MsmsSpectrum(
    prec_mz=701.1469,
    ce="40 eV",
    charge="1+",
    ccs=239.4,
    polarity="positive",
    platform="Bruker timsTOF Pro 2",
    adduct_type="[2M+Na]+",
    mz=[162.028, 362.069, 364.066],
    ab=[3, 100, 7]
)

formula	C16H13N5O2S
fragments	162.028 C5H5N3NaO2+
rdbe	13
groups	amide, benzene ring, thiazole
smiles	Cn1cnn(CC(=O)Nc2nc3c(ccc4ccccc43)s2)c1=O
